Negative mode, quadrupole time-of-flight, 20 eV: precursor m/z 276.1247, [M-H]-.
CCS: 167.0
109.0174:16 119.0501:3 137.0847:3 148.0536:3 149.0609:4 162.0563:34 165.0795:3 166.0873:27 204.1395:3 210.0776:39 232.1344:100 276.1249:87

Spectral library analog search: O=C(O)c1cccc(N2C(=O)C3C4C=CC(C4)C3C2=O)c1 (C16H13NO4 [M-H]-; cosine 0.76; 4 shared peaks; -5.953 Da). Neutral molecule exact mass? 277.1314. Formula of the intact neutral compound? C15H19NO4. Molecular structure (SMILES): N1(C(CC(C)C)C(=O)O)C(=O)C2C3C=CC(C3)C2C1=O.
